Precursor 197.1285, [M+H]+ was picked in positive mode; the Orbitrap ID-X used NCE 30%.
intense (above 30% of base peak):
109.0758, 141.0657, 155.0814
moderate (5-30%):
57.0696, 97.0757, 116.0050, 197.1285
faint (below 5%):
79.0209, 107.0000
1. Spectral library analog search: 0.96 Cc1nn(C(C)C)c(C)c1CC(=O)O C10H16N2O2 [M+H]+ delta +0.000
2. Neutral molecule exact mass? 196.1212
3. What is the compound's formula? C10H16N2O2
4. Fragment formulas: 155.0814 C7H11N2O2+, 141.0657 C6H9N2O2+, 109.0758 C6H9N2+
5. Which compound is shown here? 1-tert-butyl-5-ethyl-1H-pyrazole-4-carboxylic acid
6. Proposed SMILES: CCc1c(C(=O)O)cnn1C(C)(C)C
